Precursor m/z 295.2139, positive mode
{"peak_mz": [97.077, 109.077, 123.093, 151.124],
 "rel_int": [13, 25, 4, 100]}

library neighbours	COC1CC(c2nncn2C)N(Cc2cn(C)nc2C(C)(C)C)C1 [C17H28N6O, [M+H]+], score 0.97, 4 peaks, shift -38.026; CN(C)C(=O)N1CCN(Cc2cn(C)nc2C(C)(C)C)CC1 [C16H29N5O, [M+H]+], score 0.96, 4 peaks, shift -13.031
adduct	[M+H]+
formula	C15H26N4O2
smiles	CN(CCN1CCOC1=O)Cc1cn(C)nc1C(C)(C)C
name	3-(2-{[(3-tert-butyl-1-methyl-1H-pyrazol-4-yl)methyl](methyl)amino}ethyl)-1,3-oxazolidin-2-one
instrument	Bruker timsTOF Pro 2
collision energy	40 eV
ccs	172.1
